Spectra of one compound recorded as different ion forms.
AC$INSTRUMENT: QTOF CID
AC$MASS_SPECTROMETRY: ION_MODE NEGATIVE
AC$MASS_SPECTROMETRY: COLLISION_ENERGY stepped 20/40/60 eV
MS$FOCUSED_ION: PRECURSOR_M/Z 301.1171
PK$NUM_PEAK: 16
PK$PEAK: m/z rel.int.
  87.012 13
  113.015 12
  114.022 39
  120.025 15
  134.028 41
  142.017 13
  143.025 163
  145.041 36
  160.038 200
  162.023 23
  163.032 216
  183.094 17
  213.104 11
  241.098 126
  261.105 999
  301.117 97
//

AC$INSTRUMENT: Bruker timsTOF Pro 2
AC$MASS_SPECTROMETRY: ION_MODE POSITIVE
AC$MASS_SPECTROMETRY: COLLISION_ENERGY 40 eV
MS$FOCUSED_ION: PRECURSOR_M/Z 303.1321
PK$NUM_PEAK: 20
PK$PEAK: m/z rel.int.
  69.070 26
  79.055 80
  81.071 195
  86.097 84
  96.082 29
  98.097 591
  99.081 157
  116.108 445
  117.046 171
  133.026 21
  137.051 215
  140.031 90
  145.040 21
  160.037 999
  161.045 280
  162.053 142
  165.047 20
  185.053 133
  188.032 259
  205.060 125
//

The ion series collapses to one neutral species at 302.1244 from 301.1171 as [M-H]-; 302.1248 from 303.1321 as [M+H]+.
Question: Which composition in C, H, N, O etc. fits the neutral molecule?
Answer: C14H17F3N2O2
Question: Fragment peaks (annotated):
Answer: from the [M-H]- precursor, 261.105 C14H14FN2O2-, 241.098 C14H13N2O2-, 163.032 C8H4FN2O-, 160.038 C7H5F3N-, 114.022 C7H2N2-
Question: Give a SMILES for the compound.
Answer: CC1(C)OCCC1NC(=O)Cc1cnccc1C(F)(F)F
